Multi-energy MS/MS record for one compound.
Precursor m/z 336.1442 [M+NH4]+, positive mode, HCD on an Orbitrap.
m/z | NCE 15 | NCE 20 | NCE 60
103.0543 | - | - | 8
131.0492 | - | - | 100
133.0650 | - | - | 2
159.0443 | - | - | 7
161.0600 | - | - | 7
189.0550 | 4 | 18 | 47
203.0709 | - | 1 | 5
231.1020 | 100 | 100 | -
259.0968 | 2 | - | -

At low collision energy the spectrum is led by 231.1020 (C14H15O3+); at high energy, 131.0492 (C9H7O+) takes over.
FRAGMENTS: 231.1020 C14H15O3+, 189.0550 C11H9O3+, 131.0492 C9H7O+
FORMULA: C17H18O6
CLASS: Phenylpropanoids and polyketides / Coumarins and derivatives
SMILES: COc1ccc2ccc(=O)oc2c1C(OC(C)=O)C(=O)C(C)C
NAME: Hainanmurpanin
REPORTED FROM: Murraya paniculata, Murraya exotica
